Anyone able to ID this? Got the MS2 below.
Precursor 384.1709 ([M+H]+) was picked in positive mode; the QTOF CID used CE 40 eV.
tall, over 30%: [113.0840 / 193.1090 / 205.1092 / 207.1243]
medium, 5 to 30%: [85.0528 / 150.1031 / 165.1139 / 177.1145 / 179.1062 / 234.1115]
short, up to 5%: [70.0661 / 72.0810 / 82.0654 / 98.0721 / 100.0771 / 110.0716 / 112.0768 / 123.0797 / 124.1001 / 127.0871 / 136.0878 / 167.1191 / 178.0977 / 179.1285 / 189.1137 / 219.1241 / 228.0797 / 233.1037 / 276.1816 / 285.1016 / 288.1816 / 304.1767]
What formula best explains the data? C16H25N5O4S. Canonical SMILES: Cn1nccc1N1CCCC(N(CC(=O)N2CCCC2)S(C)(=O)=O)C1=O.
